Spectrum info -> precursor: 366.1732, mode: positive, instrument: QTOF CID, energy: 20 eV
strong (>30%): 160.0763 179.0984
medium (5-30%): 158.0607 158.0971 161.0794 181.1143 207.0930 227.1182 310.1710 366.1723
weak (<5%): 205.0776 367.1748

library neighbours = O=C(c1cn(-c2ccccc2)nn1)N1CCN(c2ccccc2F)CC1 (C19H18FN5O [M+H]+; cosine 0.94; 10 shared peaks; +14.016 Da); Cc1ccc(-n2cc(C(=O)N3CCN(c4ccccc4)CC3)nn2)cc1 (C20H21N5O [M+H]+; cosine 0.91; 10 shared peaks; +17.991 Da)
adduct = [M+H]+
formula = C20H20FN5O
smiles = Cc1ccc(-n2cc(C(=O)N3CCN(c4ccccc4F)CC3)nn2)cc1
name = 1-(2-fluorophenyl)-4-[1-(4-methylphenyl)-1H-1,2,3-triazole-4-carbonyl]piperazine
